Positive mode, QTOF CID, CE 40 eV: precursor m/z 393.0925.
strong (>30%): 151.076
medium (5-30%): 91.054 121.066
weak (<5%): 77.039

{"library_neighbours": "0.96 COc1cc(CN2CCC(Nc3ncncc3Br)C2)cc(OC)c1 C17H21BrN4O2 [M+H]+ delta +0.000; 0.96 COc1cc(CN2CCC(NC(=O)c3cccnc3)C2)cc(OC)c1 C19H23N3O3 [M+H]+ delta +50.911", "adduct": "[M+H]+", "neutral_mass": "392.0848", "formula": "C17H21BrN4O2", "smiles": "COc1cc(CN2CCC(Nc3ncc(Br)cn3)C2)cc(OC)c1", "name": "5-bromo-N-{1-[(3,5-dimethoxyphenyl)methyl]pyrrolidin-3-yl}pyrimidin-2-amine"}
